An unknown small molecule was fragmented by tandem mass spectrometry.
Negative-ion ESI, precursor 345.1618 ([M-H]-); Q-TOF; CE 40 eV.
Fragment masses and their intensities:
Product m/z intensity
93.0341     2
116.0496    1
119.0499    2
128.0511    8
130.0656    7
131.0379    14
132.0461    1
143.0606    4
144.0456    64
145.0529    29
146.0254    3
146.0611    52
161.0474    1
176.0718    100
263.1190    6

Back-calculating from [M-H]-, 345.1618 + 1.0073 yields a neutral mass of 346.1691 Da.
Mass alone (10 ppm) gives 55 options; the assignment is C19H23FN2O3, error -0.6 ppm, RDBE 9.
Given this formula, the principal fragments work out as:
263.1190 C17H15N2O-, loss of C2H7FO2
176.0718 C10H10NO2-, loss of C9H12FNO
146.0611 C9H8NO-, loss of C10H14FNO2
145.0529 C9H7NO-, loss of C10H15FNO2
144.0456 C9H6NO-, loss of C10H16FNO2
130.0656 C9H8N-, loss of C10H14FNO3
128.0511 C9H6N-, loss of C10H16FNO3
Suggested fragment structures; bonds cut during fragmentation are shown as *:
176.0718 *NC(=O)C(C)(OC)c1ccccc1*
130.0656 *CC(C*)Cc1cccnc1
Answer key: 2-(2-fluorophenyl)-N-{3-hydroxy-2-[(pyridin-3-yl)methyl]propyl}-2-methoxypropanamide (C19H23FN2O3); SMILES COC(C)(C(=O)NCC(CO)Cc1cccnc1)c1ccccc1F
